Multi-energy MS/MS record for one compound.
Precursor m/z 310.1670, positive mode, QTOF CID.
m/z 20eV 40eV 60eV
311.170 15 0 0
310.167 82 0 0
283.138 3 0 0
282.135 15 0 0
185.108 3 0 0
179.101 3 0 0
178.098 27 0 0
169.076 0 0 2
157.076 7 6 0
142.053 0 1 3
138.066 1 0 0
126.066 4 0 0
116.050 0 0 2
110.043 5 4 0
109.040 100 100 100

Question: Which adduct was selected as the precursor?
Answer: [M+H]+
Question: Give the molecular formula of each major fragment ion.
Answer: 282.135 C15H16N5O+, 178.098 C9H12N3O+, 109.040 C5H5N2O+
Question: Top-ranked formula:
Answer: C17H19N5O
Question: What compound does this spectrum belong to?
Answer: 3-{methyl[1-(1-methyl-1H-pyrazole-3-carbonyl)pyrrolidin-3-yl]amino}benzonitrile
Question: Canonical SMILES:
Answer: CN(c1cccc(C#N)c1)C1CCN(C(=O)c2ccn(C)n2)C1
